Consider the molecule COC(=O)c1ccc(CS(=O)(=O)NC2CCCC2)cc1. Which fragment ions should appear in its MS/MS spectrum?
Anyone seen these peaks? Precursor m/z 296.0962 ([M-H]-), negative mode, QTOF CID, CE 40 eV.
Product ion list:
# large (> 30 %)
63.963 134.037
# medium (5–30 %)
90.048 147.036 149.062
CCS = 173.2
